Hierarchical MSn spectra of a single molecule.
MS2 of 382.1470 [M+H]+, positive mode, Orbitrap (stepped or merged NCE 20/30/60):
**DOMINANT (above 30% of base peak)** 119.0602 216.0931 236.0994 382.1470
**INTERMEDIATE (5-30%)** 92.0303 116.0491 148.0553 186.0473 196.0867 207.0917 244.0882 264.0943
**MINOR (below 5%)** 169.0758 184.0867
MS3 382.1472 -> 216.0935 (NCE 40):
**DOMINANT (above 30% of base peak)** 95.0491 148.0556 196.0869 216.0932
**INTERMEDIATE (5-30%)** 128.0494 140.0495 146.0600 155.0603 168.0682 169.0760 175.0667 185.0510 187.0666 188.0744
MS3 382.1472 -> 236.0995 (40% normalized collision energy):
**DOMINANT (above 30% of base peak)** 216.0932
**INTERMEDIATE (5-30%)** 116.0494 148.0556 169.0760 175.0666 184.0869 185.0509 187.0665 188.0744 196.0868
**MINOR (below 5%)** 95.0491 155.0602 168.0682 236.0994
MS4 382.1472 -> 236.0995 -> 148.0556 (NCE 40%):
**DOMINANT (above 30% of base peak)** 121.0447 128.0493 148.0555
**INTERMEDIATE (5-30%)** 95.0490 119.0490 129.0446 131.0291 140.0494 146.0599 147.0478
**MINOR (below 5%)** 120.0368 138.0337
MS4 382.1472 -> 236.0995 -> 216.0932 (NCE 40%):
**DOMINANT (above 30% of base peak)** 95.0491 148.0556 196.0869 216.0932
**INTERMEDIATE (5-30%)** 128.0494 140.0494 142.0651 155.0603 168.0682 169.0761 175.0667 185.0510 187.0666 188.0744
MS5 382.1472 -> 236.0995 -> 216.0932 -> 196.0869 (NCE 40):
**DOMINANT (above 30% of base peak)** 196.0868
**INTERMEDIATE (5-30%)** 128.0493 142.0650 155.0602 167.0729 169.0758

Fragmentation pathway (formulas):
C20H18F2N5O+ -(C8H7FN2O)-> C12H11FN3+
C20H18F2N5O+ -(C8H6N2O)-> C12H12F2N3+ -(FH)-> C12H11FN3+ -(FH)-> C12H10N3+
1. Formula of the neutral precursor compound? C20H17F2N5O
2. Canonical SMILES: c1cccc2ncn(C(C(=O)Nc3cnn(C)c3C(F)F)c3ccccc3)c12
